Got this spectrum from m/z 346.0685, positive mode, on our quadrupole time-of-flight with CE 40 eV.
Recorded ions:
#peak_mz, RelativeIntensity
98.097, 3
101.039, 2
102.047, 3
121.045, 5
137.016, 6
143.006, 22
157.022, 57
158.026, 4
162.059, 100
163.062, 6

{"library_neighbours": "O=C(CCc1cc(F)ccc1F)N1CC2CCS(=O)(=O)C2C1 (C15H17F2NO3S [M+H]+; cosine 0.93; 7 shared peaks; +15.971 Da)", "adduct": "[M+H]+", "candidate_formulas": "C14H16ClNO7 (-0.9 ppm), C12H16Cl2F3N3O (-3.0 ppm), C15H17ClFNO3S (+3.1 ppm), C9H12FN9OS2 (+6.4 ppm), C21H15NS2 (-9.8 ppm); 102 CHNOPSFCl formulas within 10 ppm", "formula": "C15H17ClFNO3S", "fragments": "162.059 C6H12NO2S+; 157.022 C8H7ClF+; 143.006 C7H5ClF+; 137.016 C8H6Cl+; 121.045 C8H6F+; 98.097 C6H12N+", "smiles": "O=C(CCc1ccc(Cl)c(F)c1)N1CC2CS(=O)(=O)CC2C1"}
